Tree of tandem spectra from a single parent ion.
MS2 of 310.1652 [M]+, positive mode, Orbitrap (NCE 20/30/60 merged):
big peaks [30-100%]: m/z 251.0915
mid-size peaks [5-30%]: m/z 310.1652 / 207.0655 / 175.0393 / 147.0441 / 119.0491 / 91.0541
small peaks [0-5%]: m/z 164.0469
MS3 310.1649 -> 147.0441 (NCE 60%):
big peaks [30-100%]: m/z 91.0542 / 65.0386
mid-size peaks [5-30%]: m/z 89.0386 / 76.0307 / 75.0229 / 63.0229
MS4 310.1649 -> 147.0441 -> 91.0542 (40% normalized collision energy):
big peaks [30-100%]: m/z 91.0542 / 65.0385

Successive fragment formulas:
C16H24NO5+ -(C7H17NO3)-> C9H7O2+ -(C2O2)-> C7H7+
- What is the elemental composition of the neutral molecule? C16H24NO5+
- Any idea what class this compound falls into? Cinnamic acids and derivatives / Hydroxycinnamic acids and derivatives
- What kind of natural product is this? Shikimates and Phenylpropanoids > Phenylpropanoids (C6-C3) > Cinnamic acids and derivatives
- Propose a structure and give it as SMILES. COc1cc(C=CC(=O)OCC[N+](C)(C)C)cc(OC)c1O
- Record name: sinapine iodide
- Organism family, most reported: Brassicaceae
